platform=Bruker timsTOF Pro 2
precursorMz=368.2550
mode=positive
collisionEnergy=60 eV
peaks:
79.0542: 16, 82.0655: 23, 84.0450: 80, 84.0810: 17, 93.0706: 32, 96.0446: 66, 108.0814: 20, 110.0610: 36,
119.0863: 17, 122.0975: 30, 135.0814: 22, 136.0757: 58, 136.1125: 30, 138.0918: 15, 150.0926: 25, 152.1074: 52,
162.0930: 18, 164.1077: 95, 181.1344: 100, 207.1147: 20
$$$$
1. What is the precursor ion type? [M+H]+
2. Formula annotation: C19H33N3O4
3. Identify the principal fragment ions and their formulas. 181.1344 C10H17N2O+; 164.1077 C10H14NO+; 152.1074 C9H14NO+; 136.0757 C8H10NO+; 122.0975 C8H12N+; 110.0610 C6H8NO+; 96.0446 C5H6NO+; 84.0450 C4H6NO+
4. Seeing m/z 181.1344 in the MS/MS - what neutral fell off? C9H17NO3
5. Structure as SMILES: CCCC(OCC)C(=O)N1CCC(C2NC(=O)CCC2NC(C)=O)CC1
